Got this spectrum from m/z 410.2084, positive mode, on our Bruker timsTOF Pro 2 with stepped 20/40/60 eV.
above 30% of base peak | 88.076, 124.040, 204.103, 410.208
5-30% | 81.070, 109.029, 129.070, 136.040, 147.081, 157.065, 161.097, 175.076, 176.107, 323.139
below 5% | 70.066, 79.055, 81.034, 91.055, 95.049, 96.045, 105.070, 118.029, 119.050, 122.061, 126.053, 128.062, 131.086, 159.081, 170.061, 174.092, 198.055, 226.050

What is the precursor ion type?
[M+H]+
Losses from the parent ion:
C4H9NO (morpholine) to 323.139
Formula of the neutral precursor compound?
C23H27N3O4
Connectivity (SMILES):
N#Cc1cccc(OCc2ccoc2C(=O)NCC2(N3CCOCC3)CCCC2)c1
